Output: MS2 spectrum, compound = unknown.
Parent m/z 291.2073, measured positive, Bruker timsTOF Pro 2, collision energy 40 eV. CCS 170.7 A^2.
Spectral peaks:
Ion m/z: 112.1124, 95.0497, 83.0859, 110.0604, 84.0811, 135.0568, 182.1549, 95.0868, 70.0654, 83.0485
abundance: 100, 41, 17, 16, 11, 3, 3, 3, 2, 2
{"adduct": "[M+H-H2O]+", "formula": "C17H28N2O3", "smiles": "CCC1CN(C(=O)C(C)C)CCC1NCc1ccc(CO)o1"}
